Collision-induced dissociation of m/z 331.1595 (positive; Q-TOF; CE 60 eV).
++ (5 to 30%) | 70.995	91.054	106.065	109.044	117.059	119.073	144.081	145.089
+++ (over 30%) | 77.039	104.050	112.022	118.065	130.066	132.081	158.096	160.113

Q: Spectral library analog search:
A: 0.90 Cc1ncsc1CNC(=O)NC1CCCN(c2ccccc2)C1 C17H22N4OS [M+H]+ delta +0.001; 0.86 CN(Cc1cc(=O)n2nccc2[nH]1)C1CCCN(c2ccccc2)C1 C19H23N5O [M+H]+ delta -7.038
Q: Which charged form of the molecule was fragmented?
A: [M+H]+
Q: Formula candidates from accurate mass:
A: C15H29Cl2FO2 (-1.9 ppm), C11H21F3N4O4 (+2.2 ppm), C17H22N4OS (+2.4 ppm), C13H27FO6S (+3.0 ppm); 46 CHNOPSFCl formulas within 10 ppm
Q: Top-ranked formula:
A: C17H22N4OS
Q: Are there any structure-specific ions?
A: 77.039 = phenyl
Q: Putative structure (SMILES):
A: Cc1ncc(CNC(=O)NC2CCCN(c3ccccc3)C2)s1
